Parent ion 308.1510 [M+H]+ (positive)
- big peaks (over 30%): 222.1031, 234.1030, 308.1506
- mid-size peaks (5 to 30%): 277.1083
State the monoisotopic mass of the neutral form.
307.1433
Molecular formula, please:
C17H17N5O
Peak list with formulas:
277.1083 C16H13N4O+; 234.1030 C15H12N3+; 222.1031 C14H12N3+
Functional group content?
urea; benzene ring; pyridine; pyrazole
What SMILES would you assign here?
n1(-c2ccccc2)cc(CNC(=O)NC)c(-c2ccncc2)n1
Instrument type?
Bruker timsTOF Pro 2
CE:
20 eV
Collision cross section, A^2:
178.3
